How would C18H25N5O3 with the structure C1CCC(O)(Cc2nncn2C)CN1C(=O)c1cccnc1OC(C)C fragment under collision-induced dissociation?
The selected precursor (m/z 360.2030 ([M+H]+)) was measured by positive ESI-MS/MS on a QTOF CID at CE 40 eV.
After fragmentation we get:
mz|I(rel) [%]
84.0561|10
94.0293|4
96.0812|37
98.0716|15
122.0239|58
150.1029|11
162.1030|7
164.0710|2
179.1295|100
197.1400|47
221.0926|4
282.1357|2
300.1454|6
318.1559|3
